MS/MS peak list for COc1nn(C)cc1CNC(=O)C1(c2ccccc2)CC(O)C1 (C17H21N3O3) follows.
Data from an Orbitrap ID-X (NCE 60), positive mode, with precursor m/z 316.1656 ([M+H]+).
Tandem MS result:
125.0705	100
113.0705	45
56.0492	10
54.0462	9
98.0471	9
97.0757	9
68.0491	7
70.0648	4
82.0409	4
42.0337	4
84.0440	3
98.0595	2
